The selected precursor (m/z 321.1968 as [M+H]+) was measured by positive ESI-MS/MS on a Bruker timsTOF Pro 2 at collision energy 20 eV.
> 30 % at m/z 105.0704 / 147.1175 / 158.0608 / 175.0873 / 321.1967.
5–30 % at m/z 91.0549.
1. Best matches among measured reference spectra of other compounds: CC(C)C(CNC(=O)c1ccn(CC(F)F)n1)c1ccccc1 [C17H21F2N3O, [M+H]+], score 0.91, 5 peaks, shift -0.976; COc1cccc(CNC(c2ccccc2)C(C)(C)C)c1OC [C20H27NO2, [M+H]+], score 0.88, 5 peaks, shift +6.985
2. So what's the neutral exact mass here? 320.1889
3. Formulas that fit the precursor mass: C13H26ClFN6 (+1.2 ppm), C21H24N2O (+2.1 ppm), C20H29ClO (-3.7 ppm), C13H28N4O3S (+4.1 ppm); 19 CHNOPSFCl formulas within 10 ppm
4. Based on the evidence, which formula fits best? C21H24N2O
5. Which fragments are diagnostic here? 91.0549 = benzyl/tropylium
6. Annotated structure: CC(C)(C)C(NCc1cc2ccccc2[nH]c1=O)c1ccccc1
